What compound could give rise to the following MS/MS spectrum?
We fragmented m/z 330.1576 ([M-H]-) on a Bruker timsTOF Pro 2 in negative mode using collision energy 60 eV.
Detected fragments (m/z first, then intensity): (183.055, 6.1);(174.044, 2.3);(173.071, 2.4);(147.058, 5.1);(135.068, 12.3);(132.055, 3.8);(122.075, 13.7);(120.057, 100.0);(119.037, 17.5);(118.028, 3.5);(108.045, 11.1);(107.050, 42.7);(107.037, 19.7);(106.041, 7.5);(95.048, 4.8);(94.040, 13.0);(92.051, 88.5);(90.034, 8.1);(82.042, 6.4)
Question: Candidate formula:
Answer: C16H21N5O3
Question: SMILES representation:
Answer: COc1nc(C)ccc1C(=O)N(C)CC1OCCC1c1ncn[nH]1
